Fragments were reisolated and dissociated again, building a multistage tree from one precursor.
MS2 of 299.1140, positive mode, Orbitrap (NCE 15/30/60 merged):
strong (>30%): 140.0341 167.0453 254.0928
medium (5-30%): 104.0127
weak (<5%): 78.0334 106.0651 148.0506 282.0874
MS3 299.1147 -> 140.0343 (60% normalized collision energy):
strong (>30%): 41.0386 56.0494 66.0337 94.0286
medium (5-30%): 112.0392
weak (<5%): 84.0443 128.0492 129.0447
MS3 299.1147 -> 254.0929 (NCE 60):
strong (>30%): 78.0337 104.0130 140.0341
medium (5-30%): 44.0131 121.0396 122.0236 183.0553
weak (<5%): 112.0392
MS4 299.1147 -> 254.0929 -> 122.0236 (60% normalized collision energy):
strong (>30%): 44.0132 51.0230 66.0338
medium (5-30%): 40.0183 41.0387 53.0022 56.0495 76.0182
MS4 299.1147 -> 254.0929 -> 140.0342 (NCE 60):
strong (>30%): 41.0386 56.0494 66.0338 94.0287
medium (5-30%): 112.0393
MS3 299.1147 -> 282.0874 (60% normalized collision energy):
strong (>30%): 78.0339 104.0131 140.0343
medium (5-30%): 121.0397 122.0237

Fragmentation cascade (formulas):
C15H15N4O3+ -(CH3NO)-> C14H12N3O2+
C15H15N4O3+ -(H3N)-> C15H12N3O3+
So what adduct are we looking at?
[M+H]+
From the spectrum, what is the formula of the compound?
C15H14N4O3
Structure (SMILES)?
NC(=O)c1cccc(C(=O)NC(C(N)=O)c2ccccc2)n1
